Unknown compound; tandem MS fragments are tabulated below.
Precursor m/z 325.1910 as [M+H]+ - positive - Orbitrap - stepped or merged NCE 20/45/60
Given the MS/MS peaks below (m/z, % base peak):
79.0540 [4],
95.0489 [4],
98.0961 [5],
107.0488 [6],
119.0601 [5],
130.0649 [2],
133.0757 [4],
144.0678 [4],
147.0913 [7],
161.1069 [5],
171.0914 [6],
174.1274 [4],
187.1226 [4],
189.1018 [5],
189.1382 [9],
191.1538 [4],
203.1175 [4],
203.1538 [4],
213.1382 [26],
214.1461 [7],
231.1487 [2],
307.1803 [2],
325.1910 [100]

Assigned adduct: [M+H]+. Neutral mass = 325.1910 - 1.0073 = 324.1837 Da.
Only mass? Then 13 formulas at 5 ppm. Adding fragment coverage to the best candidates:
C20H24N2O2 -0.2 ppm, 100%
C10H22F2N8O2 +1.1 ppm, 75%
C17H25FN2O3 -3.7 ppm, 74%
C13H21FN8O +4.6 ppm, 98%
Preferred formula C20H24N2O2 -- -0.2 ppm, RDBE 10, strongest fragment support.
Reading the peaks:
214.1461 C14H18N2+, loss of C6H7O2
213.1382 C14H17N2+, loss of C6H8O2
189.1382 C12H17N2+, loss of C8H8O2
171.0914 C11H11N2+, loss of C9H14O2
147.0913 C9H11N2+, loss of C11H14O2
Bond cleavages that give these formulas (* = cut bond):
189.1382 *Nc1ccccc1N1CCC(C)CC1
171.0914 *Nc1ccccc1N1CCC(*)CC1
Annotation: CC1CCN(c2ccccc2NC(=O)COc2ccccc2)CC1, C20H24N2O2
